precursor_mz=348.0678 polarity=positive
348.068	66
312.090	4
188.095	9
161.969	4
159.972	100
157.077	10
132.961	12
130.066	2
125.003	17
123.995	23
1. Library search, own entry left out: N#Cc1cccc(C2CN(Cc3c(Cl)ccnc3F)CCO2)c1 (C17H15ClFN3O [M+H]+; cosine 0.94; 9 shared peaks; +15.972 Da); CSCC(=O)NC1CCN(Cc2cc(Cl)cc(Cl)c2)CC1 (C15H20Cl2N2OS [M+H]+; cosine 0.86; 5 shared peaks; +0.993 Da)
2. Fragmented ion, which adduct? [M+H]+
3. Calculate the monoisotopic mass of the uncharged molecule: 347.0592
4. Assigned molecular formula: C17H15Cl2N3O
5. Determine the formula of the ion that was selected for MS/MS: C17H16Cl2N3O+
6. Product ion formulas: 159.972 C6H4Cl2N+; 125.003 C9HO+; 123.995 C6H3ClN+
7. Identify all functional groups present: tertiary amine, nitrile, benzene ring, pyridine, morpholine, aryl chloride
8. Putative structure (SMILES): c1c(C#N)cccc1C1CN(Cc2cncc(Cl)c2Cl)CCO1
9. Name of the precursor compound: 3-{4-[(4,5-dichloropyridin-3-yl)methyl]morpholin-2-yl}benzonitrile
10. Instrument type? Bruker timsTOF Pro 2
11. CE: 20/40/60 eV combined
12. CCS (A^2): 185.4
